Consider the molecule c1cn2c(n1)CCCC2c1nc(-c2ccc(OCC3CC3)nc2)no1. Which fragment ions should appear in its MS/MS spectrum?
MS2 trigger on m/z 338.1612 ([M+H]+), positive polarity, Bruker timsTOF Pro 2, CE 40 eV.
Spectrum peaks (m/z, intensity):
mz = { 121.076,136.051,149.071,122.084,284.115,118.040,119.061,175.124 };
rel_int = { 100,68,40,31,21,7,6,5 };
ann = ["C7H9N2+","C6H6N3O+","","C7H10N2+","C14H14N5O2+","C6H4N3+","C7H7N2+",""]
CCS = 194.4
